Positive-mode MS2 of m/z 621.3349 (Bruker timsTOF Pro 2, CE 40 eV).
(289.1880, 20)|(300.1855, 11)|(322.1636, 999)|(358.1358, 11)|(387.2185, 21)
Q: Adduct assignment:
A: [2M+Na]+
Q: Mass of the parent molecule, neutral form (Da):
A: 299.1733
Q: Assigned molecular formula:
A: C15H25NO5
Q: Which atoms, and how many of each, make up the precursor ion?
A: C30H50N2NaO10+
